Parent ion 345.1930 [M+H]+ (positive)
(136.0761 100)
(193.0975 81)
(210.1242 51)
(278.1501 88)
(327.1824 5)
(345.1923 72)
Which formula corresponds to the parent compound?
C18H24N4O3
Calc. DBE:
9
Structure, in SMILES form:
C(CCC(=O)NC1CCCN(C(=O)c2cc(C)no2)C1)n1cccc1
MS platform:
Bruker timsTOF Pro 2
Energy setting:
20 eV
CCS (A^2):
180.4
